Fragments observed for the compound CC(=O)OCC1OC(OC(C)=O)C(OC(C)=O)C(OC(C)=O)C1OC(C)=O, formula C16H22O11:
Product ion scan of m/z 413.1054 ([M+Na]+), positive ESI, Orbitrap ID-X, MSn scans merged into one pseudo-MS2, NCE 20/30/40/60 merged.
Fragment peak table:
> 30 %:
53.039 81.033 109.029 251.053 293.064 353.085
5–30 %:
43.018 97.029 127.039 139.039 169.050 191.032 211.061 233.043 413.105
≤ 5 %:
51.023
